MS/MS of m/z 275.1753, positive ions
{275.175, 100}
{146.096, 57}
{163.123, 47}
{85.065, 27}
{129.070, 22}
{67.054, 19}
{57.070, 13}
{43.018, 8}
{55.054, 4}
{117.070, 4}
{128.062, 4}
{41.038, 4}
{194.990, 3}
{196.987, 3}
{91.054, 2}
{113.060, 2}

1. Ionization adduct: [M+H]+
2. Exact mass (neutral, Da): 274.1681
3. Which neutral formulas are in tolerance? C16H22N2O2 (-0.4 ppm), C11H23ClN6 (+2.7 ppm), C9H22N8S (-2.9 ppm), C13H23FN2O3 (-4.5 ppm); 5 CHNOPSFCl formulas within 5 ppm
4. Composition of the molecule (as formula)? C16H22N2O2
5. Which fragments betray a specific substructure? 91.054 = benzyl/tropylium; 57.070 = butyl cation
6. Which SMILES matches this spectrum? C1C(c2ccccc2)C(N)CN1C(=O)C1CCOCC1
7. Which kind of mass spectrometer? Orbitrap ID-X
8. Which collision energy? stepped or merged NCE 20/30/60
